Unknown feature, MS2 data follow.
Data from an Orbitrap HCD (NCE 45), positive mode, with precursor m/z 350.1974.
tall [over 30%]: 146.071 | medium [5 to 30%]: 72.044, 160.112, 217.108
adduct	[M+H]+
neutral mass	349.1903
precursor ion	C20H24N5O+
formula	C20H23N5O
groups	amide; tertiary amine; benzene ring; pyridine; pyrazole
smiles	Cc1cnc2c(cnn2CC(=O)NCCN2CCc3ccccc3C2)c1
